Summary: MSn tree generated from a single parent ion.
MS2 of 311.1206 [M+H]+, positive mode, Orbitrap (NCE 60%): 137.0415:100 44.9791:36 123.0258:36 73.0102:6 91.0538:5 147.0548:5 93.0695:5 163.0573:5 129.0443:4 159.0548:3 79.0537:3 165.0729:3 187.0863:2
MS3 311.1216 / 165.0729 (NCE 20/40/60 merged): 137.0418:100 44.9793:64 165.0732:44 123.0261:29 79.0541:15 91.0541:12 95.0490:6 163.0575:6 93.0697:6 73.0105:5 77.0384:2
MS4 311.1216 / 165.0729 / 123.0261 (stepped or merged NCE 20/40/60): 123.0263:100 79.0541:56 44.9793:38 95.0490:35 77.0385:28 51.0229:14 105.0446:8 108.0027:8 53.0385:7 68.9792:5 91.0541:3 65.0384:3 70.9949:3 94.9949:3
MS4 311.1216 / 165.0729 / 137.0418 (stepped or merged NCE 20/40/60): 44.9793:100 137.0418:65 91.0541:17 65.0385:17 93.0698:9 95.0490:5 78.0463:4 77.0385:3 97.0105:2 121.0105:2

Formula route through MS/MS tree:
C18H19N2OS+, minus C8H6N2O gives C10H13S+, minus C3H6 gives C7H7S+
C18H19N2OS+, minus C8H6N2O gives C10H13S+, minus C2H4 gives C8H9S+
Which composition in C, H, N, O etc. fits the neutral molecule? C18H18N2OS. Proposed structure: Cc1ccc(SCCCn2cnc3ccccc3c2=O)cc1.
